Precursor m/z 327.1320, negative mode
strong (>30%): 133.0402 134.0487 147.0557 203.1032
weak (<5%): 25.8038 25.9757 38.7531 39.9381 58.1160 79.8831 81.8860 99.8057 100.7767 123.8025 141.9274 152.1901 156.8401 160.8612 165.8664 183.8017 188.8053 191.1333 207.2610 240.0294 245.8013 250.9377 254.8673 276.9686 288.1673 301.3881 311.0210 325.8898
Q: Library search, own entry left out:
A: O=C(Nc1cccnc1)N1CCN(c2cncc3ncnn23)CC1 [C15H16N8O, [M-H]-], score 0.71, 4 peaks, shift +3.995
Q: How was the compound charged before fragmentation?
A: [M-H]-
Q: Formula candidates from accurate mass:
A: C14H16N8O2 (-1.1 ppm), C14H24F3O3P (-6.8 ppm), C9H22ClFN8S (+9.8 ppm); 48 CHNOPSFCl formulas within 10 ppm
Q: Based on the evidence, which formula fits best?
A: C14H16N8O2
Q: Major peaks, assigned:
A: 203.1032 C9H11N6-, 134.0487 C5H4N5-
Q: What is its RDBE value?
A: 11
Q: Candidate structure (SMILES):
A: O=C(Nc1cc(C)on1)N1CCN(c2cncc3ncnn23)CC1
Q: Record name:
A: N-(5-methyl-1,2-oxazol-3-yl)-4-{[1,2,4]triazolo[1,5-a]pyrazin-5-yl}piperazine-1-carboxamide
Q: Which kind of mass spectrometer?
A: Bruker timsTOF Pro 2
Q: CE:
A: 20/40/60 eV combined
Q: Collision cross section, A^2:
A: 193.1
